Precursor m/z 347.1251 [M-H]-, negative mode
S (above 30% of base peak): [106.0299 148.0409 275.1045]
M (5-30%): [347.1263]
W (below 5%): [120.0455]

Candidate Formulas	C17H20N2O6 (+0.7 ppm), C18H16N6O2 (-3.2 ppm), C11H21N6O5P (+3.7 ppm), C17H20F4O3 (-7.1 ppm); 84 CHNOPSFCl formulas within 10 ppm
Formula	C17H20N2O6
Precursor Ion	C17H19N2O6-
Fragments	275.1045 C14H15N2O4-, 148.0409 C8H6NO2-, 106.0299 C6H4NO-
Smiles	O=C(O)CCN(C(=O)c1ccc2c(c1)OCC(=O)N2)C1CCOCC1
Instrument	Bruker timsTOF Pro 2
Collision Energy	stepped 20/40/60 eV
Ccs	186.1
